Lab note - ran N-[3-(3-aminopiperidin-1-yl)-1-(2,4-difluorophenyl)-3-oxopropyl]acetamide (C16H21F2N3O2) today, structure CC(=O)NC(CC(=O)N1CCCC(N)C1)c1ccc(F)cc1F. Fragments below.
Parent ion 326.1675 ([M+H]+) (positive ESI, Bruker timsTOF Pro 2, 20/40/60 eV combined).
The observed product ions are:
mass=82.065;height=10 | mass=84.081;height=64 | mass=99.092;height=12 | mass=101.108;height=30 | mass=115.035;height=4 | mass=119.029;height=14 | mass=127.087;height=16 | mass=139.036;height=36 | mass=142.047;height=100 | mass=147.036;height=3 | mass=167.031;height=71 | mass=184.057;height=24 | mass=226.068;height=19 | mass=250.104;height=8 | mass=267.131;height=22 | mass=326.168;height=77
Ion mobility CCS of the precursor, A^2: 174.5
